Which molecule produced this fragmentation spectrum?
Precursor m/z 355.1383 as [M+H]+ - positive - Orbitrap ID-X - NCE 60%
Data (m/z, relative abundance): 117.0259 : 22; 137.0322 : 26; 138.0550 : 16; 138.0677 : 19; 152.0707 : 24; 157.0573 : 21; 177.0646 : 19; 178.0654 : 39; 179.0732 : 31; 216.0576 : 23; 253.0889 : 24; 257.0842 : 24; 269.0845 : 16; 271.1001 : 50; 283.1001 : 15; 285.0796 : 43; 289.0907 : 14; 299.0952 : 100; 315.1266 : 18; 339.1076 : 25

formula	C16H17F3N4O2
smiles	COc1ccc(Nc2ncc(C(F)(F)F)c(NC3CC3)n2)cc1OC
